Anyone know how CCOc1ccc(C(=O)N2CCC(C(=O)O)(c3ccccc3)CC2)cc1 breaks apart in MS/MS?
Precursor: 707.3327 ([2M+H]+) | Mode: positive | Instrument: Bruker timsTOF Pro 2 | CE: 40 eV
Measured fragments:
High at m/z 149.0591 [C9H9O2+], 354.1690 [C21H24NO4+].
Mid at m/z 160.1120 [C11H14N+], 308.1657 [C20H22NO2+].
Low at m/z 188.1054 [C12H14NO+].
